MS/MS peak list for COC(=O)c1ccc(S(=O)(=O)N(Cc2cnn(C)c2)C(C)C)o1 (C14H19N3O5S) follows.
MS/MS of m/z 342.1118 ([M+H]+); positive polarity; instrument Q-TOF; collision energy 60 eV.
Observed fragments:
# m/e,Int. (%),assignment
83.061,3.4,C4H7N2+
85.030,16.9,C4H5O2+
95.061,100.0,C5H7N2+
110.072,2.2,C5H8N3+
113.024,32.1,C5H5O3+
119.061,11.0,C7H7N2+
138.103,24.3,C7H12N3+
188.986,5.0,C6H5O5S+
CCS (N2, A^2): 169.4
